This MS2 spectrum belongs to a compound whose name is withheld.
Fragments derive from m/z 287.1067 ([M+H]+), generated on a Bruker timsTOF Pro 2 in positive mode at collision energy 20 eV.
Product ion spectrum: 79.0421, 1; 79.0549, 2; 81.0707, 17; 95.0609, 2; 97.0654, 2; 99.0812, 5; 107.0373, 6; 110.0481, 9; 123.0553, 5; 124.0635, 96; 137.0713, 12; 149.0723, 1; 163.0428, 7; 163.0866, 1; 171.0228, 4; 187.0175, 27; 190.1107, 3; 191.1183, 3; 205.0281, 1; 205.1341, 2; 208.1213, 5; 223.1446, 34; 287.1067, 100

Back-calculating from [M+H]+, 287.1067 - 1.0073 yields a neutral mass of 286.0994 Da.
Formula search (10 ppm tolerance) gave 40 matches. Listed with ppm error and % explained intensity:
C10H12F2N6O2 +1.6 ppm, 74%
C12H18N2O4S +2.4 ppm, 92%
C13H11FN6O +5.5 ppm, 73%
C12H18N2O4S (+2.4 ppm, RDBE 5) gives the best fit to the product ions.
Top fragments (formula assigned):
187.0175 C6H7N2O3S+, loss of C6H12O
163.0428 C6H11O3S+, loss of C6H8N2O
124.0635 C6H8N2O+, loss of C6H11O3S
110.0481 C5H6N2O+, loss of C7H13O3S
81.0707 C6H9+, loss of C6H10N2O4S
Fragments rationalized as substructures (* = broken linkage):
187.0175 *S(=O)(=O)Nc1cccnc1OC
163.0428 *S(=O)(=O)CC1CCCCO1
124.0635 *Nc1cccnc1OC
110.0481 *Nc1cccnc1O*
Everything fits N-(2-methoxypyridin-3-yl)-1-(oxan-2-yl)methanesulfonamide, C12H18N2O4S, SMILES COc1ncccc1NS(=O)(=O)CC1CCCCO1.
Closely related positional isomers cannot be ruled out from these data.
